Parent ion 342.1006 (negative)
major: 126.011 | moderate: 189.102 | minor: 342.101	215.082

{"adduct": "[M-H]-", "candidate_formulas": "C9H19F5N3O3P (-1.6 ppm), C18H18ClN3O2 (-2.6 ppm), C10H20Cl2FN7O (-3.4 ppm); 34 CHNOPSFCl formulas within 5 ppm", "formula": "C18H18ClN3O2", "fragments": "189.102 C11H13N2O-, 126.011 C6H5ClN-", "smiles": "c1cc(NC(=O)Nc2ccccc2Cl)cc(N2CCCCC2=O)c1", "instrument": "Orbitrap ID-X", "collision_energy": "15% (normalized)"}
